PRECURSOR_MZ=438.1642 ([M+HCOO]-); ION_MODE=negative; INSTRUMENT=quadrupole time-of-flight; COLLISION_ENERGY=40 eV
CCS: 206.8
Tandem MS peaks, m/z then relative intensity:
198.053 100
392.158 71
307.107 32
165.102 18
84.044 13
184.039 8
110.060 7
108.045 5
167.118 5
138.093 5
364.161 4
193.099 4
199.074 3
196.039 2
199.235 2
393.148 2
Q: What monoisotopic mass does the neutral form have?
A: 393.1664
Q: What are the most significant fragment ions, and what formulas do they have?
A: 392.158 C20H21F3N3O2-, 307.107 C16H14F3N2O-, 198.053 C10H7F3N-
Q: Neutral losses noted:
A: CH2O2 (formic acid from the adduct) to 392.158
Q: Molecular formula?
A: C20H22F3N3O2
Q: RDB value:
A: 10
Q: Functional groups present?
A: amide, benzene ring, indole, piperidine, trifluoromethyl
Q: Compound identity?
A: N-{1-[1-methyl-5-(trifluoromethyl)-1H-indole-2-carbonyl]piperidin-4-yl}cyclopropanecarboxamide
Q: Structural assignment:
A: Cn1c(C(=O)N2CCC(NC(=O)C3CC3)CC2)cc2cc(C(F)(F)F)ccc21
